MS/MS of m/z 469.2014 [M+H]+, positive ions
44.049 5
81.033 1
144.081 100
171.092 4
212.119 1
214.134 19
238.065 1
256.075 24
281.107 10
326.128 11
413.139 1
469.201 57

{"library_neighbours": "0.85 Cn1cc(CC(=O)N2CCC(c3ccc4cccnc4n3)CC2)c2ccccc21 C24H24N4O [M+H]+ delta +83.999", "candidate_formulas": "C23H28N6O3S (-0.5 ppm), C24H21FN10 (+1.4 ppm), C19H30ClN8O2P (+5.0 ppm); 125 CHNOPSFCl formulas within 5 ppm", "formula": "C23H28N6O3S", "fragments": "326.128 C13H20N5O3S+, 214.134 C13H16N3+, 171.092 C11H11N2+, 144.081 C10H10N+, 44.049 C2H6N+", "groups": "amide, sulfonamide, benzene ring, indole", "smiles": "CCC(C)n1nnc2cc(S(=O)(=O)N(C)CC(=O)NCCc3c[nH]c4ccccc34)ccc21", "instrument": "Orbitrap ID-X", "collision_energy": "20% (normalized)"}
